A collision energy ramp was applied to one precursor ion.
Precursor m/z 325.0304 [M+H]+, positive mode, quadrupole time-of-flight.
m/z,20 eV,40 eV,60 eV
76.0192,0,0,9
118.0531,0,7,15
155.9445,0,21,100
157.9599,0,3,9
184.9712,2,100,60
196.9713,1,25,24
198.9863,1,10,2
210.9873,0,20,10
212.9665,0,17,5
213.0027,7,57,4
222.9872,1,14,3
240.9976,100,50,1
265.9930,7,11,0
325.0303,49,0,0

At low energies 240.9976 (C9H10BrN2O+) dominates the spectrum; 155.9445 (C5H3BrN+) does so at high energies.
1. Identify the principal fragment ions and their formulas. 265.9930 C10H9BrN3O+; 240.9976 C9H10BrN2O+; 222.9872 C9H8BrN2+; 213.0027 C8H10BrN2+; 212.9665 C7H6BrN2O+; 210.9873 C8H8BrN2+; 198.9863 C7H8BrN2+; 196.9713 C7H6BrN2+
2. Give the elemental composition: C12H13BrN4O2
3. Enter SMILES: Cc1nc(C2CN(c3ccc(Br)cn3)CCO2)no1
